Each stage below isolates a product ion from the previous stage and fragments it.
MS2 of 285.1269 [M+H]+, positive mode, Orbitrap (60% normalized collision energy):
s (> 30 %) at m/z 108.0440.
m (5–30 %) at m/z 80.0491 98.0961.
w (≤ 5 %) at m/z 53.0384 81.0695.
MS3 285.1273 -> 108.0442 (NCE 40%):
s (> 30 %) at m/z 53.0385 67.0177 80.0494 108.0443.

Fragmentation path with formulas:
C13H21N2O3S+ -(C7H15NO2S)-> C6H6NO+
1. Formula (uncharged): C13H20N2O3S
2. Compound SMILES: Cc1[nH]ccc1C(=O)N1CCCC(S(C)(=O)=O)CC1
